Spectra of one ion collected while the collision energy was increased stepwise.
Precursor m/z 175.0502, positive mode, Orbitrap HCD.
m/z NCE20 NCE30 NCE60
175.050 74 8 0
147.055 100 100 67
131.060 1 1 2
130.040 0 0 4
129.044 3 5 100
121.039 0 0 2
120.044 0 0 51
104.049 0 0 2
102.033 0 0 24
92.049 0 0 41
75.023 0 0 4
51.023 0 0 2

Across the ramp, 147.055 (C8H7N2O+) is the base peak at the low end and 129.044 (C8H5N2+) at the high end.
- Precursor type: [M+H]+
- Which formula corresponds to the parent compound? C9H6N2O2
- Enter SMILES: c12cccnc1nc(C(=O)O)cc2
